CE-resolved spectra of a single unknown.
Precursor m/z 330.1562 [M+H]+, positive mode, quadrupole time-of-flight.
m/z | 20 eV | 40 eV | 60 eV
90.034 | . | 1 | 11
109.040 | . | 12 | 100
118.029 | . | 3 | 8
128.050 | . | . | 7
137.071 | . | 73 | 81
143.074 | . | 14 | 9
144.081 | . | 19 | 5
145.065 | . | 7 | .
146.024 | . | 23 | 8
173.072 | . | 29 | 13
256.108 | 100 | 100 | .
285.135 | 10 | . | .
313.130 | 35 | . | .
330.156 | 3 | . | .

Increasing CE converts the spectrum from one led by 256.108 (C14H14N3O2+) to one led by 109.040 (C5H5N2O+).
{"fragments": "313.130 C16H17N4O3+; 256.108 C14H14N3O2+; 146.024 C8H4NO2+; 137.071 C7H9N2O+; 109.040 C5H5N2O+; 90.034 C6H4N+", "formula": "C16H19N5O3", "smiles": "N(CC(N)=O)C(=O)c1cccc(NC(=O)c2cc(C)nn2CC)c1", "name": "N-{3-[(carbamoylmethyl)carbamoyl]phenyl}-1-ethyl-3-methyl-1H-pyrazole-5-carboxamide"}
